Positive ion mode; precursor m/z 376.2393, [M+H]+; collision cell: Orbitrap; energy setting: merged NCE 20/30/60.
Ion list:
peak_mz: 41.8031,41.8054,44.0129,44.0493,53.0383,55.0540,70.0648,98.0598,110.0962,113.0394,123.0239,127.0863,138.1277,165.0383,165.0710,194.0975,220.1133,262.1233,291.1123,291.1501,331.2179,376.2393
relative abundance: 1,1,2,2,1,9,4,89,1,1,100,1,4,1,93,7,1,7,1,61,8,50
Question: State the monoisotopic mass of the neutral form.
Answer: 375.2322
Question: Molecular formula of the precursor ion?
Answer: C21H31FN3O2+
Question: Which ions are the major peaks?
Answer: 165.0710 C10H10FO+, 123.0239 C7H4FO+, 98.0598 C5H8NO+
Question: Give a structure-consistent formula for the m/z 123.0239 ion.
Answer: C7H4FO+
Question: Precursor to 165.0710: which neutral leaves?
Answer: C11H21N3O
Question: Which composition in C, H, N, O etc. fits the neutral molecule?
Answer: C21H30FN3O2
Question: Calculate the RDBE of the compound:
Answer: 8
Question: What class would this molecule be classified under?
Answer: Organooxygen compounds / Carbonyl compounds
Question: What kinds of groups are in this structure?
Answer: amide, ketone, tertiary amine, benzene ring, piperidine, aryl fluoride
Question: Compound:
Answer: Pipamperone
Question: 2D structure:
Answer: NC(=O)C1(N2CCCCC2)CCN(CCCC(=O)c2ccc(F)cc2)CC1
